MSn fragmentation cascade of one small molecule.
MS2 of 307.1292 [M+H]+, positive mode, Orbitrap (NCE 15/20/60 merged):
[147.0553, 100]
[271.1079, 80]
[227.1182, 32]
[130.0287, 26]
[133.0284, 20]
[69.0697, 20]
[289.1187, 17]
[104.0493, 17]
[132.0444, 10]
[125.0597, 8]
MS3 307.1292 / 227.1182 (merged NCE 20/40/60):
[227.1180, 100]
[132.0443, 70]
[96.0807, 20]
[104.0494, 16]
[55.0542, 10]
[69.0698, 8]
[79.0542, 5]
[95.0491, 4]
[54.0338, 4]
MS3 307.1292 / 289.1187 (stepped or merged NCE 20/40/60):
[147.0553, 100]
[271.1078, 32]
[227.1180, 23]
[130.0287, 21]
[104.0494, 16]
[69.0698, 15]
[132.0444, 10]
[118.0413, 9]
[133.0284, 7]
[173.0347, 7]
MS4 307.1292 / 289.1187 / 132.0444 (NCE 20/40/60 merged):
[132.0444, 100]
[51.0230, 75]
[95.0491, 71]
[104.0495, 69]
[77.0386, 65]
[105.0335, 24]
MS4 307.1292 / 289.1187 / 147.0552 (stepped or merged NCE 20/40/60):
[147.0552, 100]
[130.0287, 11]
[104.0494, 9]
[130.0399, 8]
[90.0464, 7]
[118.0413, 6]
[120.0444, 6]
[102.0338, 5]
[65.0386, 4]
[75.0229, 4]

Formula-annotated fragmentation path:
C15H19N2O5+, minus CH4O4 gives C14H15N2O+
C15H19N2O5+, minus H2O gives C15H17N2O4+, minus C7H11NO3 gives C8H6NO+
C15H19N2O5+, minus H2O gives C15H17N2O4+, minus C7H10O3 gives C8H7N2O+
- Write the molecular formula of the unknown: C15H18N2O5
- Which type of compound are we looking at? Benzenoids > Benzene and substituted derivatives > Benzoic acids and derivatives
- Report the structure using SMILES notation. O=C(O)CCCCCC(=O)NN=Cc1ccccc1C(=O)O
- Name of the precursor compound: IDE1
